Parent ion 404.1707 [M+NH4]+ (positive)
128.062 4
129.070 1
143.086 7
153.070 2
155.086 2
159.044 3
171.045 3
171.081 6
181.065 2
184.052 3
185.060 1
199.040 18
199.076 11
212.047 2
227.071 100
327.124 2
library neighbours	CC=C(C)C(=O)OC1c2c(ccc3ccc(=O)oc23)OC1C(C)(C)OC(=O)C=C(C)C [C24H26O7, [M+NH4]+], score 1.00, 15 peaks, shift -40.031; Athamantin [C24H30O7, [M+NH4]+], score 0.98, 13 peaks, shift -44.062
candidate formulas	C21H22O7 (+0.8 ppm), C13H23F5O7 (+1.2 ppm), C15H23F4N2O3P (-3.5 ppm), C16H32Cl2N2S2 (-3.9 ppm), C15H24ClN6O2P (-4.7 ppm); 63 CHNOPSFCl formulas within 5 ppm
formula	C21H22O7
fragments	227.071 C14H11O3+, 199.076 C13H11O2+, 199.040 C12H7O3+
rdbe	11
class	Coumarins and derivatives / Pyranocoumarins
name	DL-Praeruptorin A
smiles	CC=C(C)C(=O)OC1C(OC(C)=O)c2c(ccc3ccc(=O)oc23)OC1(C)C
main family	Apiaceae
instrument	Orbitrap ID-X
collision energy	stepped or merged NCE 15/20/60
